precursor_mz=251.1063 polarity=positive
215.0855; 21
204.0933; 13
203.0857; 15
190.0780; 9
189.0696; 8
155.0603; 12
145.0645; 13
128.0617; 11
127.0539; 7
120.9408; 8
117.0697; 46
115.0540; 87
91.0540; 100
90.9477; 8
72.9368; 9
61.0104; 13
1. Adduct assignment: [M+H]+
2. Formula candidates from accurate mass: C7H12F2N6O2 (+0.2 ppm), C9H15F5O2 (-0.8 ppm), C17H14O2 (-1.4 ppm), C12H15ClN4 (+2.0 ppm), C9H16ClFN4O (-2.6 ppm); 10 CHNOPSFCl formulas within 5 ppm
3. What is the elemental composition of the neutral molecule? C17H14O2
4. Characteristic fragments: 91.0540 = benzyl/tropylium
5. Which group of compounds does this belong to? Furanones
6. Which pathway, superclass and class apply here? Shikimates and Phenylpropanoids > Diazotetronic acids and derivatives
7. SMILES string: O=C1OCC(c2ccccc2)=C1Cc1ccccc1
8. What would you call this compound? Ralfuranone L
9. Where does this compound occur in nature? Ralstonia solanacearum
10. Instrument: Orbitrap ID-X
11. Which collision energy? NCE 60%
